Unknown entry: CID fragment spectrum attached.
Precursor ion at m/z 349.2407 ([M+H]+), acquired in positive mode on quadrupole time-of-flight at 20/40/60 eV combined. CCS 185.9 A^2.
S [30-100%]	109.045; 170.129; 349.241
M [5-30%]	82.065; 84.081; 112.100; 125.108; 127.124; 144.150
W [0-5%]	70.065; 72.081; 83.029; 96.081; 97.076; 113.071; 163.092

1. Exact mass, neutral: 348.2325
2. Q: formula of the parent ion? C19H30FN4O+
3. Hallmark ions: 109.045 = fluorobenzyl
4. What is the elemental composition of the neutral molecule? C19H29FN4O
5. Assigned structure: CN1CCN(C)C(CNC(=O)NC(c2ccc(F)cc2)C2CCC2)C1
